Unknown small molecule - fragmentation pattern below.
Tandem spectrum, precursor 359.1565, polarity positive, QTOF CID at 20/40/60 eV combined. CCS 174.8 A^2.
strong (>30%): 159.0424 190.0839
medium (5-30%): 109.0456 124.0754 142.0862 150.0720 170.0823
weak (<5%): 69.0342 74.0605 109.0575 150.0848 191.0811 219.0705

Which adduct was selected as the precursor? [M+H]+. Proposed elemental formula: C17H21F3N2O3. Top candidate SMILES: C1CC1C(=O)NC(C(=O)N(C)Cc1ccccc1C(F)(F)F)C(C)O. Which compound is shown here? 2-(cyclopropylformamido)-3-hydroxy-N-methyl-N-{[2-(trifluoromethyl)phenyl]methyl}butanamide.
